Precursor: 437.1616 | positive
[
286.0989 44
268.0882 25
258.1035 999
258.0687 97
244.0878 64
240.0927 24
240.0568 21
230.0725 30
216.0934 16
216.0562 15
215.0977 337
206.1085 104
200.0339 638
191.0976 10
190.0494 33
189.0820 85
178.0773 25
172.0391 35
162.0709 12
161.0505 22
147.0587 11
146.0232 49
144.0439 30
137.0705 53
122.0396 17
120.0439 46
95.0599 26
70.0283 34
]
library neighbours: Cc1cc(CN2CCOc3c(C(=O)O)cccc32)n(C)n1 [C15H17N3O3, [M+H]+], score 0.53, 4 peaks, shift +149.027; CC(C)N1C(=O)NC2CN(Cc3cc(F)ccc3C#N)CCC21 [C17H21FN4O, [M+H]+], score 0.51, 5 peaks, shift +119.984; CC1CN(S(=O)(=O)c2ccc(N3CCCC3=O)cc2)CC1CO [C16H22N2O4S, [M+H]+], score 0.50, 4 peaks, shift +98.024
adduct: [M+H]+
neutral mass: 436.1547
formula: C23H21FN4O4
rdbe: 15
smiles: c1cc(F)ccc1-c1nn2c(c1CC)NC(=O)C2CC(=O)Nc1ccccc1C(=O)OC
instrument: Orbitrap ID-X
collision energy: 60% (normalized)
